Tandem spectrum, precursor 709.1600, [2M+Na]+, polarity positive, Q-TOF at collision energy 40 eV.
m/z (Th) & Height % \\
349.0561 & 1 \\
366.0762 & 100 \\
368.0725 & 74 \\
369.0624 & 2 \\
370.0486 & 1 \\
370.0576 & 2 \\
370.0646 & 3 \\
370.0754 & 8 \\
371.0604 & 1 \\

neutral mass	343.0854
formula	C15H19Cl2N3O2
